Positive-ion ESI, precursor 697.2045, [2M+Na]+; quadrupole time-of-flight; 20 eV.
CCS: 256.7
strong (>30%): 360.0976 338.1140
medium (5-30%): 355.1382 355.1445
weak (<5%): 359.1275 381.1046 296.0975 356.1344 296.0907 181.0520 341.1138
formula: C18H15N3O4
